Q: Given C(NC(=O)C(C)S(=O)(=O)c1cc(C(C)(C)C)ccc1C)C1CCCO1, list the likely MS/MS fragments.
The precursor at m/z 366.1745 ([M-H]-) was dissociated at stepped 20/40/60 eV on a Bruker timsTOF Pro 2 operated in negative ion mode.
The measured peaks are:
above 30% of base peak: 211.0800 [C11H15O2S-] 239.1116 [C13H19O2S-] 246.1867 366.1751 [C19H28NO4S-]. 5-30%: 93.0021 [C2H5O2S-] 162.1292 193.0696 [C11H13OS-] 210.0719 [C11H14O2S-]. below 5%: 63.9633 [O2S-] 147.1177 [C11H15-] 302.2131.
Ion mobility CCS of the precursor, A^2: 190.2
